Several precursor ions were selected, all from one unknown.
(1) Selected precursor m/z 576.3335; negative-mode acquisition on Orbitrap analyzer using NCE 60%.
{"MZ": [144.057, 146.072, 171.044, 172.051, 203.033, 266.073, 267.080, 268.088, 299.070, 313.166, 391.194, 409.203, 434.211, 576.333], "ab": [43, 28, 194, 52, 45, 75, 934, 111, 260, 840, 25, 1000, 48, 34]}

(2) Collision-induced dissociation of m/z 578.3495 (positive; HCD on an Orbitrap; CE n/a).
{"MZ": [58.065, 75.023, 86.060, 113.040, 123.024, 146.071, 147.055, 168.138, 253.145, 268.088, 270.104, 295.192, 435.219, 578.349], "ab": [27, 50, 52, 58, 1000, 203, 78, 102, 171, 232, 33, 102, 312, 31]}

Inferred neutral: 577.3408 from 576.3335 as [M-H]-; 577.3422 from 578.3495 as [M+H]+
Formula: C33H44FN5O3
Fragments: from the [M-H]- precursor, 409.203 C26H25N4O-; 313.166 C17H21N4O2-
Smiles: CC(C)NC(=O)C1CCC(n2c(NC(=O)c3ccc(F)cc3)nc3ccc(CN4CCC(C(C)(C)O)CC4)cc32)CC1
Name: Belizatinib
